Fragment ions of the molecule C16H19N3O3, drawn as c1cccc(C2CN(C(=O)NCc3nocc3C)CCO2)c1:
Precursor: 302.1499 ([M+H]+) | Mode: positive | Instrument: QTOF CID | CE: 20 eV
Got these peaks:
abundant: 164.108 [C10H14NO+] / 190.087 [C11H12NO2+] / 302.151 [C16H20N3O3+]
less abundant: 113.071 [C5H9N2O+] / 139.051 [C6H7N2O2+]
low abundance: 146.097 [C10H12N+] / 162.092 [C10H12NO+] / 284.140 [C16H18N3O2+]
CCS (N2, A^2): 172.9
